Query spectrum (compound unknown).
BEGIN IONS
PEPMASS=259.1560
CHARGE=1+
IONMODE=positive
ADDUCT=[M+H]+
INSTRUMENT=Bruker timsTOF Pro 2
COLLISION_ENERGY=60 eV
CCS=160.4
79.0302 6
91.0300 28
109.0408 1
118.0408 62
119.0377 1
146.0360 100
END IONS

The [M+H]+ assignment implies a neutral mass of 259.1560 - 1.0073 = 258.1487 Da.
Tolerance 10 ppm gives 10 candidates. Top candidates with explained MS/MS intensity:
C11H19FN4O2 -1.9 ppm, 100%
C14H18N4O +2.6 ppm, 100%
C12H23N2O2P -3.8 ppm, 100%
C13H23ClN2O -4.5 ppm, 100%
Tied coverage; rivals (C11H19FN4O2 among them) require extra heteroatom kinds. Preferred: C14H18N4O, +2.6 ppm, RDBE 8.
Annotated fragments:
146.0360 C7H4N3O+, loss of C7H15N
118.0408 C6H4N3+, loss of C8H15NO
The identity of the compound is CC1CCCCC1NC(=O)c1cnn2cccnc12, formula C14H18N4O.
